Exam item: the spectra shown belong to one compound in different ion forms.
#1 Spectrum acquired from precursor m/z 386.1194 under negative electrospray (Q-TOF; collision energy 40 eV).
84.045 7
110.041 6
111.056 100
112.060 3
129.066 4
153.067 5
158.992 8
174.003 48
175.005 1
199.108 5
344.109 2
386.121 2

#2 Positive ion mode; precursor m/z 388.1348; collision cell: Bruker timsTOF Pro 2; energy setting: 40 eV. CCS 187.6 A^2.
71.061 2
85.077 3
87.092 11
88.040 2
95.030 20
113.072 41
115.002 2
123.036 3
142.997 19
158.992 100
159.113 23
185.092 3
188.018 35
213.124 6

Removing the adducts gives 387.1267 from 386.1194 as [M-H]-, 387.1275 from 388.1348 as [M+H]+.
1. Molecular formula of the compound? C16H22FN3O5S
2. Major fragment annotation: from the [M+H]+ precursor, 188.018 C7H7FNO2S+, 159.113 C7H15N2O2+, 158.992 C6H4FO2S+, 113.072 C5H9N2O+, 95.030 C6H4F+
3. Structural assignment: CCOC(=O)N1CCN(C(=O)CCNS(=O)(=O)c2ccc(F)cc2)CC1
